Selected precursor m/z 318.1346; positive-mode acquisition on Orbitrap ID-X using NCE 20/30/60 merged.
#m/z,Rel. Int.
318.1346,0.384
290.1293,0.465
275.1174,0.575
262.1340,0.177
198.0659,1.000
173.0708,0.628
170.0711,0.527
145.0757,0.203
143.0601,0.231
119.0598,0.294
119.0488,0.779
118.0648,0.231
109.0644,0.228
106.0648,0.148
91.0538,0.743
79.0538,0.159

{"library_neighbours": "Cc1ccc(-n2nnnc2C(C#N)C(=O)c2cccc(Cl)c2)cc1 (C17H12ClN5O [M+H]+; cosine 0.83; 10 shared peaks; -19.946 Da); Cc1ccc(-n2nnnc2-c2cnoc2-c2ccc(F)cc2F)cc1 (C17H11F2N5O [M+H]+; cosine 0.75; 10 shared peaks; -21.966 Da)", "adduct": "[M+H]+", "candidate_formulas": "C18H15N5O (-1.1 ppm), C8H21F2N7S2 (+1.7 ppm), C8H24N5O4PS (-4.2 ppm); 21 CHNOPSFCl formulas within 5 ppm", "formula": "C18H15N5O", "fragments": "118.0648 C8H8N+, 91.0538 C7H7+, 79.0538 C6H7+", "smiles": "c1cc(C)ccc1-n1nnnc1-c1cnoc1-c1ccc(C)cc1"}
